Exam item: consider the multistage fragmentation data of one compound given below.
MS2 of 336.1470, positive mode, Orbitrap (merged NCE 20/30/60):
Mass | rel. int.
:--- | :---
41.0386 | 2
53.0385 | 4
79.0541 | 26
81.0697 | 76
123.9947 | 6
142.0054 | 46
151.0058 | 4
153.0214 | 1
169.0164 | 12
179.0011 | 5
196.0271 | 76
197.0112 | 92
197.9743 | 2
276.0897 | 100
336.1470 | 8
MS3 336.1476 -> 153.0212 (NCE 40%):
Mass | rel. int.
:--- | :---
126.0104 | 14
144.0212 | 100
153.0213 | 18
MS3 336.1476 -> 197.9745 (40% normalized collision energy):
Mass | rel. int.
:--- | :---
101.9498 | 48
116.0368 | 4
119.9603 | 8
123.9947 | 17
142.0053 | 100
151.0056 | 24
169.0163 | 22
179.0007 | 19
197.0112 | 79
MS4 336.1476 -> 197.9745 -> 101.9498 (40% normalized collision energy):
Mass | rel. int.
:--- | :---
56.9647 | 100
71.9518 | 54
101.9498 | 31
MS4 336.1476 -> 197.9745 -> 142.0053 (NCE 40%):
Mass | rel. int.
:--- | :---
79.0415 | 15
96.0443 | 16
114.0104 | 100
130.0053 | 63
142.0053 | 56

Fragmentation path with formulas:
C17H23ClN3O2+ -(C10H17NO2)-> C7H6ClN2+
What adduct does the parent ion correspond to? [M+H]+. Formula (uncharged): C17H22ClN3O2. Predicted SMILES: c1nc(C(=O)NC2CCC(OC(C)C)CC2)n2ccc(Cl)cc12.
